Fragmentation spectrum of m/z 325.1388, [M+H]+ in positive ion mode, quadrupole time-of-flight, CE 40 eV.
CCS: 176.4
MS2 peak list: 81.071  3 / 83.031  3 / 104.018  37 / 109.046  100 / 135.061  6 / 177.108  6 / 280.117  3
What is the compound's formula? C16H21FN2O2S. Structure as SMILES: NC(=O)CSCC(=O)NCC1(c2ccc(F)cc2)CCCC1.
